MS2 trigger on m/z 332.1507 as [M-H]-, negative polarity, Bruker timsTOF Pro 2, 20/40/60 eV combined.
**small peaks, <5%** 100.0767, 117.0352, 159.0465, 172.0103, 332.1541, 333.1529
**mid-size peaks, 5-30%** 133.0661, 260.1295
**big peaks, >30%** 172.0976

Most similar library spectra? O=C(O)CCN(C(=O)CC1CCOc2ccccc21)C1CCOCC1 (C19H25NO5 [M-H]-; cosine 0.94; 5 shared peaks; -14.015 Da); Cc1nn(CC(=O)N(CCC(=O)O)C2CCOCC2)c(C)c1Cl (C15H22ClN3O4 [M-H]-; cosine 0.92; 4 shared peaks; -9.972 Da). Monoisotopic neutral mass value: 333.1576. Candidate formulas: C18H23NO5 (+1.1 ppm), C11H20F5N5O (-2.5 ppm), C19H19N5O (-3.0 ppm); 39 CHNOPSFCl formulas within 10 ppm. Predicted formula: C18H23NO5. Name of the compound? 3-[1-(3,4-dihydro-2H-1-benzopyran-4-yl)-N-(oxan-4-yl)formamido]propanoic acid. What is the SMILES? O=C(O)CCN(C(=O)C1CCOc2ccccc21)C1CCOCC1.
